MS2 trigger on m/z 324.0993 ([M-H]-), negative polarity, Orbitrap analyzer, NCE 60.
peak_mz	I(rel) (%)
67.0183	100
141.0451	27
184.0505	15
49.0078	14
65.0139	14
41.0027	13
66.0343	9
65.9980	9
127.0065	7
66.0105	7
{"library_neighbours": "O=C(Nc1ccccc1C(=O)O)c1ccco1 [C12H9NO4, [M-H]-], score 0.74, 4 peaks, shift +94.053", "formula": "C17H15N3O4", "fragments": "67.0183 C4H3O-; 49.0078 C4H-; 41.0027 C2HO-", "groups": "ester, amide, benzene ring, furan, pyrazole", "smiles": "CCOC(=O)c1cnn(-c2ccccc2)c1NC(=O)c1ccco1"}
